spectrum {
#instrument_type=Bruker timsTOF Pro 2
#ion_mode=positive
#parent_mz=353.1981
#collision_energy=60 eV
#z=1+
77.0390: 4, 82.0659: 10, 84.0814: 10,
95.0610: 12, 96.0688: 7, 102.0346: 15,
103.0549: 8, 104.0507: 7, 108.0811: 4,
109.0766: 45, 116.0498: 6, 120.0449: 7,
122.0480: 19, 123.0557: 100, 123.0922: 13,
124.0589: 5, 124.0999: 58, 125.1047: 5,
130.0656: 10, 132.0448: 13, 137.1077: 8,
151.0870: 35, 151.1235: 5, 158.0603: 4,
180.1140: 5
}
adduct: [M+H]+
formula: C20H24N4O2
precursor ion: C20H25N4O2+
groups: amide, nitrile, benzene ring, piperidine, pyrazole
smiles: CCn1nc(C)c(C(=O)N2CCC(Oc3ccc(C#N)cc3)CC2)c1C
